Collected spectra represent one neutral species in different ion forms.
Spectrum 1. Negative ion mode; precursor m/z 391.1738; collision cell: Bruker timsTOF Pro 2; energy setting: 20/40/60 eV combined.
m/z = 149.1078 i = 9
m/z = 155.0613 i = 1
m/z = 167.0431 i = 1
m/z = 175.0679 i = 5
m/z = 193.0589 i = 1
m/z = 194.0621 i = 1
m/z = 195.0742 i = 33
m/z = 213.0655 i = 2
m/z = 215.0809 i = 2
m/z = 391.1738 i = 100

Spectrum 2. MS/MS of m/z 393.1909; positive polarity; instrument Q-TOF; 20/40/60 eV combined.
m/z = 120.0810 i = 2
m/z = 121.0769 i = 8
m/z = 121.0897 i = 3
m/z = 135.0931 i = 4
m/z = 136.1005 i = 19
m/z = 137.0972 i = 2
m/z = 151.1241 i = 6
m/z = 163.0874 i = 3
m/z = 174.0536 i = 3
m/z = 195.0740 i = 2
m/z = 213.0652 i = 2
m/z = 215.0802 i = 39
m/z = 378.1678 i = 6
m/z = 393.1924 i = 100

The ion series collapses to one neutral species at 392.1811 from 391.1738 as [M-H]-; 392.1836 from 393.1909 as [M+H]+.
Q: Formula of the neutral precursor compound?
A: C20H23F3N4O
Q: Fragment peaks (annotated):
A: from the [M+H]+ precursor, 378.1678 C19H21F3N4O+, 215.0802 C10H10F3N2+, 163.0874 C9H11N2O+
Q: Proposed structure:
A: n1c(C)nc(C(F)(F)F)c2c1CCC(C(=O)Nc1cccc(N(C)C)c1C)C2
